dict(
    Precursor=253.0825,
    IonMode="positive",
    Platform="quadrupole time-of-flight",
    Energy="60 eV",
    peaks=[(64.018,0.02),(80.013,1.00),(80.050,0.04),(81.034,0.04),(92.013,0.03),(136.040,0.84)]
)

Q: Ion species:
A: [M+H]+
Q: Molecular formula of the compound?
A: C11H12N2O5
Q: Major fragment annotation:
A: 136.040 C7H6NO2+, 80.050 C5H6N+, 80.013 C4H2NO+
Q: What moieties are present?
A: carboxylic acid; amide; pyridine
Q: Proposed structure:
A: CC(NC(=O)c1ccc2c(n1)OCCO2)C(=O)O
Q: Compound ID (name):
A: (2S)-2-({2H,3H-[1,4]dioxino[2,3-b]pyridin-6-yl}formamido)propanoic acid
